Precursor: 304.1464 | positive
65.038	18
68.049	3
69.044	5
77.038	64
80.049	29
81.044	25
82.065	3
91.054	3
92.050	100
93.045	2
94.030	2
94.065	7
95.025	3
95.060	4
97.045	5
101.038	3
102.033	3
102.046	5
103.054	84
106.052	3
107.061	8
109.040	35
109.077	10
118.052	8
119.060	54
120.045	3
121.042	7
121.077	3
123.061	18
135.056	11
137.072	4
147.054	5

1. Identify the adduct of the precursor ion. [M+H]+
2. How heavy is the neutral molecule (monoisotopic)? 303.1383
3. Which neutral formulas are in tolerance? C16H18FN3O2 (+2.7 ppm), C14H23FNO3P (-2.8 ppm), C13H22ClF4N (+4.7 ppm), C8H22FN5O4S (+4.8 ppm), C11H21N5O3S (+8.6 ppm); 27 CHNOPSFCl formulas within 10 ppm
4. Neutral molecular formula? C16H18FN3O2
5. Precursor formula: C16H19FN3O2+
6. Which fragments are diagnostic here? 77.038 = phenyl
7. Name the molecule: N-[2-(3-fluorophenyl)ethyl]-3-(oxolan-3-yl)-1H-pyrazole-4-carboxamide
8. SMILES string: O=C(NCCc1cccc(F)c1)c1c[nH]nc1C1CCOC1
9. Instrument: Bruker timsTOF Pro 2
10. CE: 60 eV
11. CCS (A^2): 169.2
